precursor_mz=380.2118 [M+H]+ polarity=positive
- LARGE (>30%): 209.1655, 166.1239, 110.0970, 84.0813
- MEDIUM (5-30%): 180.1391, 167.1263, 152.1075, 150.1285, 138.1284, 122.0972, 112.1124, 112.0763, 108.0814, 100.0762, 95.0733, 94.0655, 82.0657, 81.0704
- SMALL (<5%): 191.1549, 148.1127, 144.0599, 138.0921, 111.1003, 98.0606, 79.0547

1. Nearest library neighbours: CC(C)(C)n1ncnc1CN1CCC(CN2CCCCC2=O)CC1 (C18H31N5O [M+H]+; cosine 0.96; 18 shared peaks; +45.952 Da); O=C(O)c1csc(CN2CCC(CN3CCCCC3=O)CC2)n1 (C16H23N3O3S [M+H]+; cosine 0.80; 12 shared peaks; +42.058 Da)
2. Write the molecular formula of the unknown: C18H29N5O2S
3. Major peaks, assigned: 166.1239 C10H16NO+; 110.0970 C7H12N+; 84.0813 C5H10N+
4. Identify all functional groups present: amide, lactam, tertiary amine, piperidine
5. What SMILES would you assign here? CC(C)c1nnc(NC(=O)CN2CCC(CN3CCCCC3=O)CC2)s1
6. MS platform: Bruker timsTOF Pro 2
7. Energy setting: 60 eV
8. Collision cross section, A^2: 191.0
